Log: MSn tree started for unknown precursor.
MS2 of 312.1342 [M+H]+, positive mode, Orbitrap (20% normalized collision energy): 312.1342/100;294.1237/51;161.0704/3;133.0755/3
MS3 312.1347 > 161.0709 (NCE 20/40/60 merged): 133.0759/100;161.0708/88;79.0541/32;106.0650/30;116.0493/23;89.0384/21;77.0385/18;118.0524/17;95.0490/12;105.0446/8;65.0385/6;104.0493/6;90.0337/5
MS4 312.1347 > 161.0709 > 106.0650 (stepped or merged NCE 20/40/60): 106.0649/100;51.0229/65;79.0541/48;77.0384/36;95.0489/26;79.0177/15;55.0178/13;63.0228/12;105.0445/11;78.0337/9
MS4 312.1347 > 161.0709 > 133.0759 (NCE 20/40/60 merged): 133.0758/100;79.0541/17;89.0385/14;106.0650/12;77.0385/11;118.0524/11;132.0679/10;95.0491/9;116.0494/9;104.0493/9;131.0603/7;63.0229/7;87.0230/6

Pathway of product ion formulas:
C17H18N3O3+ -(C8H9NO2)-> C9H9N2O+ -(C2HNO)-> C7H8N+
C17H18N3O3+ -(C8H9NO2)-> C9H9N2O+ -(CO)-> C8H9N2+
Q: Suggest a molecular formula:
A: C17H17N3O3
Q: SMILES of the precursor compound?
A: O=C(Nc1ccc2c(c1)OCCO2)c1ncnc2c1CCCC2
Q: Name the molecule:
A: N-(2,3-Dihydro-1,4-benzodioxin-6-yl)-5,6,7,8-tetrahydroquinazoline-4-carboxamide
